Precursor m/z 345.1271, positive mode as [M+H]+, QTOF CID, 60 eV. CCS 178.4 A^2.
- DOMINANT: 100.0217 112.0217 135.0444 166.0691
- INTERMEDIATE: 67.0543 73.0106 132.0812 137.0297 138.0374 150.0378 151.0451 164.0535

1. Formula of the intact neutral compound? C18H20N2O3S
2. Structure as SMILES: Cc1csc(C2(NC(=O)Cc3ccc4c(c3)OCO4)CCCC2)n1
